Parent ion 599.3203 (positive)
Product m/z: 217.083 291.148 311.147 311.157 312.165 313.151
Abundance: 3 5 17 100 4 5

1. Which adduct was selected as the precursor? [2M+Na]+
2. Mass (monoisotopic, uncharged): 288.1649
3. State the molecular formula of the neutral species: C14H22F2N2O2
4. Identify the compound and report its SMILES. O=C(NC1CCC(F)(F)CC1)NC1CC12CCOCC2
5. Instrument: Bruker timsTOF Pro 2
6. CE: 60 eV
7. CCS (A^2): 239.8
